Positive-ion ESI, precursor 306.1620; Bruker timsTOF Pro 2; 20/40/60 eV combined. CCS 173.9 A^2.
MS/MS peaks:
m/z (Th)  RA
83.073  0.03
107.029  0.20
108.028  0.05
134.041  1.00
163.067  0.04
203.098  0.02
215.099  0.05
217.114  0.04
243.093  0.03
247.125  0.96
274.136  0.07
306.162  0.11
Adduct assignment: [M+H]+
Molecular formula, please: C16H20FN3O2
Substructures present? amide; methoxy; tertiary amine; nitrile; benzene ring; pyrrolidine; aryl fluoride
Write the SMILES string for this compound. CNC(=O)C1(COC)CCCN1Cc1ccc(C#N)c(F)c1
